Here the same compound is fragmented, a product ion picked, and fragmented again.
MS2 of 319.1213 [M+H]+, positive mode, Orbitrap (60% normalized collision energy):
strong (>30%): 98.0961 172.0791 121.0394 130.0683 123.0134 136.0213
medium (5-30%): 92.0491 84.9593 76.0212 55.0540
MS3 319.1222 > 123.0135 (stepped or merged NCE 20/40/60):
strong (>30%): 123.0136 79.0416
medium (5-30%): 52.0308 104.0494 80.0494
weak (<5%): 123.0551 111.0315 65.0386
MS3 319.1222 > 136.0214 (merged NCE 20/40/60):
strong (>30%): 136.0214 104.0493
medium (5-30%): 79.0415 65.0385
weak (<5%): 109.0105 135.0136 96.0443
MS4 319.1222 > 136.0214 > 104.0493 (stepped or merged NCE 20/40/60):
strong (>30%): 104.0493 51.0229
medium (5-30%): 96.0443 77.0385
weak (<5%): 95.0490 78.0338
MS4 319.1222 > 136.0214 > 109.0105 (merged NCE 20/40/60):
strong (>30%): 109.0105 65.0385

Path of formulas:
C15H19N4O2S+ -(C9H14N3O2)-> C6H5NS+
formula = C15H18N4O2S
smiles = c1(-c2ccncc2)nnc(SCC(=O)N2CCCCCC2)o1
